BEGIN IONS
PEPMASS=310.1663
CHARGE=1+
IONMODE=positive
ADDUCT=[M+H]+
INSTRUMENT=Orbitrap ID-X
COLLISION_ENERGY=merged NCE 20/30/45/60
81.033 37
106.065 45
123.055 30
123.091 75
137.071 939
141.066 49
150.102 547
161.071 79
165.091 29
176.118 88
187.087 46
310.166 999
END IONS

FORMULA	C17H19N5O
GROUPS	amide, benzene ring, imidazole, pyrazole
SMILES	Cc1nn(C)c(C)c1C(=O)N1CC(n2cnc3ccccc32)C1
